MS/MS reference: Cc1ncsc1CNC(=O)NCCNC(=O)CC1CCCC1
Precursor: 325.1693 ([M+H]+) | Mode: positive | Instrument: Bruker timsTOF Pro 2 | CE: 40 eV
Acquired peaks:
83.086 : 356 <C6H11+>
85.011 : 91
87.055 : 510 <C3H7N2O+>
100.022 : 136 <C4H6NS+>
111.081 : 75 <C7H11O+>
112.022 : 999 <C5H6NS+>
114.018 : 52
129.048 : 204 <C5H9N2S+>
154.123 : 810 <C9H16NO+>
155.028 : 98 <C6H7N2OS+>
179.093 : 23
Collision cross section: 181.9
